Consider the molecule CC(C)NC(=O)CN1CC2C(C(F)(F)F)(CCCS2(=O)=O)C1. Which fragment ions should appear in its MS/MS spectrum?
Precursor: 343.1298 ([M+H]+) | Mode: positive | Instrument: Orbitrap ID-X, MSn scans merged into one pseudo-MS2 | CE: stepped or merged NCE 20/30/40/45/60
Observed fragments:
Tall (>30%):
80.049, 149.045, 256.062
Medium (5-30%):
57.057, 148.037, 190.084, 191.092, 343.130
